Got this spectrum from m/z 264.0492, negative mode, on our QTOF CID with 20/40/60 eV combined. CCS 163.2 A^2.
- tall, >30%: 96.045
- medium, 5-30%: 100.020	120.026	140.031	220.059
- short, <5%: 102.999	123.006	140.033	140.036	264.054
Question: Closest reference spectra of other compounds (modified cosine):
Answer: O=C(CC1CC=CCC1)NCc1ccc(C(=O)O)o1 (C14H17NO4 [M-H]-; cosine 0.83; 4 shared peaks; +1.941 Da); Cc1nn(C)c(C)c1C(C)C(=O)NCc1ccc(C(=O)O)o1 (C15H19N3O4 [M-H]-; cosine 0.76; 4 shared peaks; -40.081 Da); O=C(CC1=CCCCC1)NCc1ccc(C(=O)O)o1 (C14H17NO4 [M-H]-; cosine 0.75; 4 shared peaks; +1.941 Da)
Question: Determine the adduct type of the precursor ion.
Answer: [M-H]-
Question: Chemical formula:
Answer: C10H10F3NO4
Question: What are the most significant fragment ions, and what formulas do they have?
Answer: 220.059 C9H9F3NO2-, 120.026 C4H4F2NO-, 96.045 C5H6NO-
Question: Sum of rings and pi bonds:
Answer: 5
Question: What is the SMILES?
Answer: O=C(CCC(F)(F)F)NCc1ccc(C(=O)O)o1
